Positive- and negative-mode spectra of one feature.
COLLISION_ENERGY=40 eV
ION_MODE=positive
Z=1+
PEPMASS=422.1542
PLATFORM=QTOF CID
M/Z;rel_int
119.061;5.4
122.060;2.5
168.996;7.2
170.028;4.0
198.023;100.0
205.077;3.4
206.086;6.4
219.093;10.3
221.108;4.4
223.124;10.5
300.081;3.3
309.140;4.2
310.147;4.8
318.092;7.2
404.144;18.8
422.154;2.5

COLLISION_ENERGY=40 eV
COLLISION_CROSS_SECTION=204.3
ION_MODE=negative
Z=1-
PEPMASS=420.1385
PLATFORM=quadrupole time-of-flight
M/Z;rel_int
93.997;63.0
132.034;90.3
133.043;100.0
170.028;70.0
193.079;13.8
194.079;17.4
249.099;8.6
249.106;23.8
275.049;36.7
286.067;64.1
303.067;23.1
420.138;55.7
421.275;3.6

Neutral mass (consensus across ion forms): 421.1469 from 422.1542 as [M+H]+, 421.1458 from 420.1385 as [M-H]-
FORMULA	C23H23N3O3S
FRAGMENTS	from the [M-H]- precursor, 303.067 C14H13N3O3S-; 275.049 C13H11N2O3S-; 170.028 C7H8NO2S-; 132.034 C7H4N2O-; 93.997 CH4NO2S-
SMILES	CNS(=O)(=O)c1cccc(C(=O)Nc2ccccc2N2CCc3ccccc3C2)c1
